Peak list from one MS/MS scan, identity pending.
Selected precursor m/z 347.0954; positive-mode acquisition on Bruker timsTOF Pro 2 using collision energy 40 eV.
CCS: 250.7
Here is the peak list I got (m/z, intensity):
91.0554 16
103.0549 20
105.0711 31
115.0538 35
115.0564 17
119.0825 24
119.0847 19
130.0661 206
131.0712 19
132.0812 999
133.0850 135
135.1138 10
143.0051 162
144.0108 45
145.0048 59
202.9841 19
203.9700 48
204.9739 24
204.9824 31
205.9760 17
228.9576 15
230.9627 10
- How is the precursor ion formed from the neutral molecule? [M+H]+
- What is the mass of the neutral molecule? 346.0884
- What's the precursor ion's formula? C18H17ClFN2O2+
- Base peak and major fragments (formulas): 143.0051 C7H5ClF+; 132.0812 C9H10N+; 115.0538 C9H7+
- Composition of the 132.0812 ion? C9H10N+
- What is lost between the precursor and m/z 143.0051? C11H12N2O2
- Empirical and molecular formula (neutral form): C18H16ClFN2O2
- RDBE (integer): 11
- Does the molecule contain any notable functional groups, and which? amide; benzene ring; aryl fluoride; aryl chloride
- Structure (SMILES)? Fc1cccc(Cl)c1CC(=O)N1Cc2ccccc2CC1C(N)=O
